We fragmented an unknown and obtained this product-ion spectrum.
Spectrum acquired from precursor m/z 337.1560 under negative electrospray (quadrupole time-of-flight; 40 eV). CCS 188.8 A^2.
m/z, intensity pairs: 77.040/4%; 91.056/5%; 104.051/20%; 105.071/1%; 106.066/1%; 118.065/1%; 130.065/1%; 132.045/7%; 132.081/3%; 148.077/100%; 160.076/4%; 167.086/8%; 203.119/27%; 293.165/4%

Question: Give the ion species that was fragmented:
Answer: [M-H]-
Question: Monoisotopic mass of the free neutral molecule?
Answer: 338.1630
Question: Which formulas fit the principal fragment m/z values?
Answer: 203.119 C12H15N2O-; 148.077 C9H10NO-; 132.045 C8H6NO-; 104.051 C7H6N-; 91.056 C7H7-
Question: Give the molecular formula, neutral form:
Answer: C20H22N2O3
Question: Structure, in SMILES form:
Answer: O=C(O)c1ccc(CNC(=O)C2CCCN2Cc2ccccc2)cc1
Question: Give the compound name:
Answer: 4-{[(1-benzylpyrrolidin-2-yl)formamido]methyl}benzoic acid
